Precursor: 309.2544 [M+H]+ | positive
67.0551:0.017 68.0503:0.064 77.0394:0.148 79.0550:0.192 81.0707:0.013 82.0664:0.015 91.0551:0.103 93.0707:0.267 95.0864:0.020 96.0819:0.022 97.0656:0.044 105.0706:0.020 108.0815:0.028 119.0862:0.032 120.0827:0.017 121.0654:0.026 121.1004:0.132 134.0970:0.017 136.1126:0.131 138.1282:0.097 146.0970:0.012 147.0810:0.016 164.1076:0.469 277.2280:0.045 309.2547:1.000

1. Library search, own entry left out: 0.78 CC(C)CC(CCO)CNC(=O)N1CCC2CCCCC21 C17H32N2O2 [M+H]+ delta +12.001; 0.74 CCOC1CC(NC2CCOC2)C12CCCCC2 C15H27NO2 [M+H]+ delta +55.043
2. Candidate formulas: C11H32N8S (+0.2 ppm), C18H32N2O2 (+2.4 ppm), C13H30F2N6 (-9.3 ppm); 6 CHNOPSFCl formulas within 10 ppm
3. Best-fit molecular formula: C18H32N2O2
4. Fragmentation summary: 164.1076 C10H14NO+; 138.1282 C9H16N+; 136.1126 C9H14N+; 121.1004 C9H13+; 93.0707 C7H9+; 91.0551 C7H7+; 79.0550 C6H7+; 77.0394 C6H5+
5. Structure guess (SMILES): COCC(CC(C)(C)C)NC(=O)N1C2CCC1CC1(CC1)C2
6. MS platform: Bruker timsTOF Pro 2
7. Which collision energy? stepped 20/40/60 eV
8. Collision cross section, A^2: 179.7
